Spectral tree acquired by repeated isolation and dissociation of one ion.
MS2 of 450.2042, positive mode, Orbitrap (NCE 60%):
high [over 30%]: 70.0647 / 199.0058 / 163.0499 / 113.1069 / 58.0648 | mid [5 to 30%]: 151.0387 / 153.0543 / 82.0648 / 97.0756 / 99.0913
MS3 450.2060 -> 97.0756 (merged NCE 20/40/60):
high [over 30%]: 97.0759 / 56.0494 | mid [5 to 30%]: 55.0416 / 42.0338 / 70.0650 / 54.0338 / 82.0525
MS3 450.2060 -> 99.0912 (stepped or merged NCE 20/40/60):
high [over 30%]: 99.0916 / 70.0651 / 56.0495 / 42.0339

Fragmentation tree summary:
C22H32N3O5S+ -(C17H23NO5S)-> C5H9N2+
C22H32N3O5S+ -(C17H21NO5S)-> C5H11N2+
State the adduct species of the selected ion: [M+H]+. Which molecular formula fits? C22H31N3O5S. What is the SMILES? CN1CCN(CC#CCOC2CCN(S(=O)(=O)c3ccc4c(c3)OCCO4)CC2)CC1.
